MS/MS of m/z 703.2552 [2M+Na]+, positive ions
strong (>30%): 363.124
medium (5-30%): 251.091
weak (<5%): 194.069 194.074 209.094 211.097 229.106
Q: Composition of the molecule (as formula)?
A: C18H17FN4O2
Q: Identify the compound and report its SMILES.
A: CCn1cnnc1-c1ccccc1NC(=O)COc1ccccc1F
Q: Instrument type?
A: Bruker timsTOF Pro 2
Q: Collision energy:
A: stepped 20/40/60 eV
Q: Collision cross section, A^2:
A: 254.1
